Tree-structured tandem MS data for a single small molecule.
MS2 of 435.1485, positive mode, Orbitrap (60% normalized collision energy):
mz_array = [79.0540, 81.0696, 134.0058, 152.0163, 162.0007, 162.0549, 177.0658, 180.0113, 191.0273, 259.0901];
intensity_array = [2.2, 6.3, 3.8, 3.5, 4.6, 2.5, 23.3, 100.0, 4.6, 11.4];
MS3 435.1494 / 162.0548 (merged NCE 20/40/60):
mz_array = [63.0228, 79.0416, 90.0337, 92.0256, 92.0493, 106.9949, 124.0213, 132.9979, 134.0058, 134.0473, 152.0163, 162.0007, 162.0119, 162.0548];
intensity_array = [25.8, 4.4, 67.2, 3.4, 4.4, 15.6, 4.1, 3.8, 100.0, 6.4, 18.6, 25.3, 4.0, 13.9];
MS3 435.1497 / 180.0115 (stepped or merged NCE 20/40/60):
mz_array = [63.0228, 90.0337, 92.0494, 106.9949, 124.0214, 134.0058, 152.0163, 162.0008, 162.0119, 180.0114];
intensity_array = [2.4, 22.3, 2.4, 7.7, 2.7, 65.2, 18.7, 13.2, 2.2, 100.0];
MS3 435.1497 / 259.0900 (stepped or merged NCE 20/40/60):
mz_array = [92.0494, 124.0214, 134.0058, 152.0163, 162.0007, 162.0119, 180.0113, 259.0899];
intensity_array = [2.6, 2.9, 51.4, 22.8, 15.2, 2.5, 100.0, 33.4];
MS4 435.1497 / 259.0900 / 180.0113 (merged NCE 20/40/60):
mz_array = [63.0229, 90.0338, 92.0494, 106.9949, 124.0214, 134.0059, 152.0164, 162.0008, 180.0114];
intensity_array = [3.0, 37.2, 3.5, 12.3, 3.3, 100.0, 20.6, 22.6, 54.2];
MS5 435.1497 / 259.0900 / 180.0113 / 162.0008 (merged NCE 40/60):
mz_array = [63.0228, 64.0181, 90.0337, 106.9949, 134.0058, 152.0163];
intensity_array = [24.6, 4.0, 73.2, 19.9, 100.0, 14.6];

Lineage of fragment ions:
C23H23N4O3S+, minus C9H8N2O2 gives C14H15N2OS+
ADDUCT: [M+H]+
FORMULA: C23H22N4O3S
SMILES: COc1ccc2c(=O)n(CC3CCN(C(=O)c4nc5ccccc5s4)CC3)cnc2c1
